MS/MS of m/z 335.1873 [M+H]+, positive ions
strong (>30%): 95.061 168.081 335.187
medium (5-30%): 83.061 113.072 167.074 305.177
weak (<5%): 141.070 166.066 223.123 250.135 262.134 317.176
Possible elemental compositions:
C17H31FOS2 (0.0 ppm), C20H22N4O (+2.0 ppm), C19H27ClN2O (-3.5 ppm), C15H28FN2O3P (-6.4 ppm); 32 CHNOPSFCl formulas within 10 ppm
Suggest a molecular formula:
C20H22N4O
Proposed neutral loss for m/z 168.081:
C8H13N3O
Name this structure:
(2S,3S)-2-(1-methyl-1H-pyrazol-5-yl)-N-{[3-(pyridin-3-yl)phenyl]methyl}oxolan-3-amine
Enter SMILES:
Cn1nccc1C1OCCC1NCc1cccc(-c2cccnc2)c1
Instrument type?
Bruker timsTOF Pro 2
Energy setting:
stepped 20/40/60 eV
Collision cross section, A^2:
174.9
